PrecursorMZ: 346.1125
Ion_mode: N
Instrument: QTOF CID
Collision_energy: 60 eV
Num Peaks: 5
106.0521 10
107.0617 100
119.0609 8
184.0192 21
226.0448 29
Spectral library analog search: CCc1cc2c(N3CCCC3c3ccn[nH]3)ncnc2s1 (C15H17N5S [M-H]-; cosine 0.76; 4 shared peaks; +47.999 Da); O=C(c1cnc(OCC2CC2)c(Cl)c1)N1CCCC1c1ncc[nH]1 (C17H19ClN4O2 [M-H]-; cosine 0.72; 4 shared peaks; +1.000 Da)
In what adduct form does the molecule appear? [M-H]-
Formula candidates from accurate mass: C9H23FN5O4PS (+1.5 ppm), C19H17N5S (-2.0 ppm), C8H20ClF2N9S (-6.1 ppm), C11H18FN7O3S (+6.3 ppm); 71 CHNOPSFCl formulas within 10 ppm
Which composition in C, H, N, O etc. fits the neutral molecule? C19H17N5S
What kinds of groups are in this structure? benzene ring; pyrrolidine; thiophene; imidazole; pyrimidine
Structure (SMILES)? c1ccc(-c2csc3ncnc(N4CCCC4c4ncc[nH]4)c23)cc1
